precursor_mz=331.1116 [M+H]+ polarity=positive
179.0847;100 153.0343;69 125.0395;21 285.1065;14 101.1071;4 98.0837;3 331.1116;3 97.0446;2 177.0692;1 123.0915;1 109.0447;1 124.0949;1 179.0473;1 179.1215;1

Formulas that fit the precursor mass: C9H20ClFN6O2S (+0.7 ppm), C14H19FN2O4S (-1.9 ppm), C12H25Cl2N2O2P (+3.8 ppm), C14H17ClF2N4O (-4.8 ppm); 37 CHNOPSFCl formulas within 5 ppm. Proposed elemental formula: C14H19FN2O4S. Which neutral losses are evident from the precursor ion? CH2O2 (formic acid (or H2O + CO)) to 285.1065. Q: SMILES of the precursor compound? CS(=O)(=O)N1CCCN(C(C(=O)O)c2ccc(F)cc2)CC1. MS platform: Orbitrap ID-X. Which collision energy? NCE 30%.
